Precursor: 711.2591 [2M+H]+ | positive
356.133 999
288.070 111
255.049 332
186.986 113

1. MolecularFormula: C17H22FNO4S
2. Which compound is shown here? 4-[5-(cyclopentanesulfonyl)-2-fluorobenzoyl]-3-methylmorpholine
3. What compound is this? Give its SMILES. CC1COCCN1C(=O)c1cc(S(=O)(=O)C2CCCC2)ccc1F
4. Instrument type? Bruker timsTOF Pro 2
5. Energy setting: stepped 20/40/60 eV
6. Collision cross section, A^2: 247.8
